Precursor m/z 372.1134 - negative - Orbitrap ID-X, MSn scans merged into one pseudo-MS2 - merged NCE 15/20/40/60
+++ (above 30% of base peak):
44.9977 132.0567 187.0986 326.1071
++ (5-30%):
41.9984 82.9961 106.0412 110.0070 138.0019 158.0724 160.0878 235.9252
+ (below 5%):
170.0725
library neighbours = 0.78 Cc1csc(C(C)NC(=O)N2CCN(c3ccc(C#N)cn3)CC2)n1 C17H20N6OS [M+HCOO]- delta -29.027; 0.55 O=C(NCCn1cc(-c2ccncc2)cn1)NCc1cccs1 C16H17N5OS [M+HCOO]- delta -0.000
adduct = [M+HCOO]-
neutral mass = 327.1154
candidate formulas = C12H22FNO6S (0.0 ppm), C16H17N5OS (-0.6 ppm), C10H19ClF5N3O (+4.6 ppm); 25 CHNOPSFCl formulas within 5 ppm
formula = C16H17N5OS
fragments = 326.1071 C16H16N5OS-, 187.0986 C10H11N4-, 160.0878 C9H10N3-, 132.0567 C7H6N3-, 82.9961 C4H3S-
smiles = Cc1cc2ncc3c(n2n1)CCN(C(=O)NCc1cccs1)C3
